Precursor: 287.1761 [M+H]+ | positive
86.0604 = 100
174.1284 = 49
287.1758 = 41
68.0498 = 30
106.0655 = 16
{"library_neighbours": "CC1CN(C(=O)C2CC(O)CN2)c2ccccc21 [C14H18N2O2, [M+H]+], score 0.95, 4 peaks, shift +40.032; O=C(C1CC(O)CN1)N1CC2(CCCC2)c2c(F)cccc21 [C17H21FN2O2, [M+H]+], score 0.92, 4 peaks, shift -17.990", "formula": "C17H22N2O2", "fragments": "174.1284 C12H16N+; 86.0604 C4H8NO+; 68.0498 C4H6N+", "smiles": "OC1CNC(C(=O)N2CC3(CCCC3)c3ccccc32)C1", "name": "5-({1',2'-dihydrospiro[cyclopentane-1,3'-indol]-1'-yl}carbonyl)pyrrolidin-3-ol", "instrument": "Bruker timsTOF Pro 2", "collision_energy": "20/40/60 eV combined", "ccs": "171.8"}
